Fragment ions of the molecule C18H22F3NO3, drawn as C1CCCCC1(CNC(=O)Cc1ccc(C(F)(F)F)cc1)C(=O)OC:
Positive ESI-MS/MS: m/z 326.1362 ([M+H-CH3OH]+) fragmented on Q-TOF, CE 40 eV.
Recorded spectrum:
major: m/z 95.0858 [C7H11+],112.1124 [C7H14N+],159.0423 [C8H6F3+],204.0636 [C9H9F3NO+]
moderate: m/z 67.0542 [C5H7+],93.0700 [C7H9+]
minor: m/z 77.0384 [C6H5+],109.0452 [C7H6F+],141.0518
